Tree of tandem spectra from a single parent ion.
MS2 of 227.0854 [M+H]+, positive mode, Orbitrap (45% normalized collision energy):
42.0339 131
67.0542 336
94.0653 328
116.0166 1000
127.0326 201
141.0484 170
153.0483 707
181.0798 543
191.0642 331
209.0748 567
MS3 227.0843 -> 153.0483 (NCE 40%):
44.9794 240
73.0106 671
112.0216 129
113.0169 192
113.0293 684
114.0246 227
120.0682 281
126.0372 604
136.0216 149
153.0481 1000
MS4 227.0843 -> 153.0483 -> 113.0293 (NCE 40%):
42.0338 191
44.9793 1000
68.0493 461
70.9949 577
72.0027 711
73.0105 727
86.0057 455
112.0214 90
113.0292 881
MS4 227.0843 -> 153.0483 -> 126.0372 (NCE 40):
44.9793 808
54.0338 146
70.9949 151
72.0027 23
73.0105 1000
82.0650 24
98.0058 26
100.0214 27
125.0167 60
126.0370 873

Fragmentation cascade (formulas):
C10H15N2O2S+ -(C3H6O2)-> C7H9N2S+ -(C2H2N)-> C5H7NS+
C10H15N2O2S+ -(C3H6O2)-> C7H9N2S+ -(CHN)-> C6H8NS+
formula: C10H14N2O2S
smiles: Cc1csc(N2CCCC(C(=O)O)C2)n1
